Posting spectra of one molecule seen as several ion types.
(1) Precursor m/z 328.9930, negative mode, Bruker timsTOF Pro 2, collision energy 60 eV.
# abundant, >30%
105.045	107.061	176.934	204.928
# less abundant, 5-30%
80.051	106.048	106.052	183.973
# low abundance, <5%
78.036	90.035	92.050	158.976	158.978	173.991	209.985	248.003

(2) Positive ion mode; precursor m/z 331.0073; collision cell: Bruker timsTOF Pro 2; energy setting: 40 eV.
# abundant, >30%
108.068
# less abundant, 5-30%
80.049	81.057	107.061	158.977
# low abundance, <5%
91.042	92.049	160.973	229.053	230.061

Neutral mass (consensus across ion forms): 330.0003 from 328.9930 as [M-H]-, 330.0000 from 331.0073 as [M+H]+
Question: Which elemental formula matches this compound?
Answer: C13H12Cl2N2O2S
Question: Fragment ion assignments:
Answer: from the [M-H]- precursor, 204.928 C7H3Cl2OS-, 176.934 C6H3Cl2S-, 107.061 C6H7N2-, 105.045 C6H5N2-, 80.051 C5H6N-
Question: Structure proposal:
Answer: Cc1cc(Cl)c(Cl)cc1S(=O)(=O)Nc1ncccc1C
